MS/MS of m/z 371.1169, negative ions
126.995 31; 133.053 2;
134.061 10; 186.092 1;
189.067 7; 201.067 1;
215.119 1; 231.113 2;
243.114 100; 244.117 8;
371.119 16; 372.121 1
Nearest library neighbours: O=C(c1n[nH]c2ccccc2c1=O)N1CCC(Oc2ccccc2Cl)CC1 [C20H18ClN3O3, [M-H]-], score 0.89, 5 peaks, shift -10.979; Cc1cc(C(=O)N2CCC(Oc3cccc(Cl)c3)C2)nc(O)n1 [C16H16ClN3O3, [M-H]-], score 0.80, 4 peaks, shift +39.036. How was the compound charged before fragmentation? [M-H]-. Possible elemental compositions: C20H21ClN2O3 (+0.3 ppm), C12H22ClF5N2O3 (+0.7 ppm), C14H22F2O9 (+2.7 ppm), C10H21FN6O6S (+3.9 ppm), C16H27Cl2FO4 (-7.7 ppm); 112 CHNOPSFCl formulas within 10 ppm. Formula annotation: C20H21ClN2O3. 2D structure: O=C(c1cc(C2CC2)[nH]c(=O)c1)N1CCC(Oc2ccccc2Cl)CC1. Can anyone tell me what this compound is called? 4-[4-(2-chlorophenoxy)piperidine-1-carbonyl]-6-cyclopropyl-1,2-dihydropyridin-2-one. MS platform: Bruker timsTOF Pro 2. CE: 40 eV. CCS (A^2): 203.1.
